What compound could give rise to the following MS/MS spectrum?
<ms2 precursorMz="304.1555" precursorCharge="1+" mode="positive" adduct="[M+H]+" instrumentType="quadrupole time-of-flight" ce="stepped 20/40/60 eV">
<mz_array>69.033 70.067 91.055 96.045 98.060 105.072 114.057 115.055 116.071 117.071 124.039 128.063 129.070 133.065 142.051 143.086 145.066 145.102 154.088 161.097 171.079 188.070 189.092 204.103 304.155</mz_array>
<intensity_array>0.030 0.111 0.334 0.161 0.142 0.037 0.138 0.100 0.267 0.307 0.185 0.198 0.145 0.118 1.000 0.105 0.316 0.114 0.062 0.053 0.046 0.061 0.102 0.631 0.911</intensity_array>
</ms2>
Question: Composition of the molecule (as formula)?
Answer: C17H21NO4
Question: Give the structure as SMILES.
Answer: O=C(O)C1CCN(C(=O)C2CCCOC2c2ccccc2)C1
Question: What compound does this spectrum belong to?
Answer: 1-(2-phenyloxane-3-carbonyl)pyrrolidine-3-carboxylic acid
